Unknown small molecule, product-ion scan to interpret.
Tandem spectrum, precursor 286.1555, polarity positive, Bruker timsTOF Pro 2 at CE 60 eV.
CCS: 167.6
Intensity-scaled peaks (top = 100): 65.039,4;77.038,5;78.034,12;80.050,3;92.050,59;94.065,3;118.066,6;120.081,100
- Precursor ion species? [M+H]+
- Composition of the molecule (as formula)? C16H19N3O2
- Suggested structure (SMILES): c1cccc(CCCC(=O)NCc2cccc(CO)n2)n1
